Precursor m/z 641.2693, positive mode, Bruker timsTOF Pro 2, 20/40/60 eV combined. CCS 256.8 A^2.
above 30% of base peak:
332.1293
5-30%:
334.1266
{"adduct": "[2M+Na]+", "formula": "C16H23NO3S"}
